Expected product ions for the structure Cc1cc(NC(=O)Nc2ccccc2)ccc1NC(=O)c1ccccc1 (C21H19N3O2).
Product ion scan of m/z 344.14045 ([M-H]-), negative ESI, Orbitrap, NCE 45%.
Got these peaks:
225.10365 100 C14H13N2O-
147.05626 20 C8H7N2O-
251.08354 16 C15H11N2O2-
207.09279 10 C14H11N2-
92.05012 9 C6H6N-
